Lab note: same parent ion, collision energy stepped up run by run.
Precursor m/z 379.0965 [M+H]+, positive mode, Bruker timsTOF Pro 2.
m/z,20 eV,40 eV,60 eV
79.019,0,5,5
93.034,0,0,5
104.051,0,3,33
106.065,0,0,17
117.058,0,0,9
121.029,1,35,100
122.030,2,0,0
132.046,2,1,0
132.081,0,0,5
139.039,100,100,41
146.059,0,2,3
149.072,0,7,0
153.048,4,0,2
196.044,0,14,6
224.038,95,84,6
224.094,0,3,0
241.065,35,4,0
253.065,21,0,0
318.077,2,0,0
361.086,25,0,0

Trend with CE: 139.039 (C7H7O3+) dominant early, 121.029 (C7H5O2+) dominant late.
fragments: 361.086 C17H17N2O5S+, 253.065 C11H13N2O3S+, 241.065 C10H13N2O3S+, 224.038 C10H10NO3S+, 196.044 C9H10NO2S+, 139.039 C7H7O3+, 121.029 C7H5O2+, 106.065 C7H8N+
formula: C17H18N2O6S
smiles: Cc1oc(CNC(=O)c2cccc(N3CCCS3(=O)=O)c2)cc1C(=O)O
